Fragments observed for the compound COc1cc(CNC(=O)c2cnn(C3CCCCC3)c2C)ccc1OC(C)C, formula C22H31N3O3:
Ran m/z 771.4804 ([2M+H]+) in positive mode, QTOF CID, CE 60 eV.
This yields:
major (> 30 %): 137.061 191.119. moderate (5–30 %): 109.041 179.107 262.120 304.164 386.243. minor (≤ 5 %): 83.085 126.067.
